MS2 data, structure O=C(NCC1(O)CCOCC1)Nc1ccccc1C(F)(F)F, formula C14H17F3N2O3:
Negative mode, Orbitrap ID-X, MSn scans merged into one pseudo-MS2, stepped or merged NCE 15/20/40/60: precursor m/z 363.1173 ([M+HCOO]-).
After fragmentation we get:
317.1110 56 C14H16F3N2O3-
160.0380 76 C7H5F3N-
156.0662 100 C7H10NO3-
140.0318 4 C7H4F2N-
120.0255 6 C7H3FN-
100.0193 4 C7H2N-
41.9984 68 CNO-
